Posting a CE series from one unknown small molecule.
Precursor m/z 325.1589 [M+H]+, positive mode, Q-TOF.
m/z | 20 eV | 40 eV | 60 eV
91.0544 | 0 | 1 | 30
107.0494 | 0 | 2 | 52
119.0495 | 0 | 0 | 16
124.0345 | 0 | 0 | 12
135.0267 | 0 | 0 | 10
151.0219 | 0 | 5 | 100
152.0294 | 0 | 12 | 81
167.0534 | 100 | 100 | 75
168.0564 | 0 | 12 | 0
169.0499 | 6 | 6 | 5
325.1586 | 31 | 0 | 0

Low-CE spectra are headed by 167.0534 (C9H11OS+); high-CE spectra are headed by 151.0219 (C8H7OS+).
Q: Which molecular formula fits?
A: C16H24N2O3S
Q: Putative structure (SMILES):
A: COc1cc(CN(C)C(=O)NCC2CCCO2)ccc1SC
